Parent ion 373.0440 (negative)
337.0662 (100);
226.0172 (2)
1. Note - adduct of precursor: [M+Cl]-
2. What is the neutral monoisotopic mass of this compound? 338.0737
3. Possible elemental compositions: C14H14N2O8 (-1.2 ppm), C10H10F4N6O3 (-1.3 ppm), C15H15FN2O4S (+2.8 ppm), C13H17F2O6P (+4.5 ppm); 55 CHNOPSFCl formulas within 5 ppm
4. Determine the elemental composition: C15H15FN2O4S
5. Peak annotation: 337.0662 C15H14FN2O4S-
6. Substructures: ester, amide, lactam, thioether, benzene ring, aryl fluoride
7. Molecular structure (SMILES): S1CC(=O)N(CC(=O)Nc2cccc(F)c2)C1=CC(=O)OCC
8. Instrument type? Orbitrap ID-X
9. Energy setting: 15% (normalized)
